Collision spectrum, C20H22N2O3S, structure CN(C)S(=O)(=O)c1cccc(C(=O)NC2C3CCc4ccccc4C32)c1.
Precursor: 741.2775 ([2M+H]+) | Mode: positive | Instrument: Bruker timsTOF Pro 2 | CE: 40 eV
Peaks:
30-100% at m/z 143.0859 212.0383.
5-30% at m/z 229.0647 371.1426.
0-5% at m/z 241.0658.
CCS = 258.0
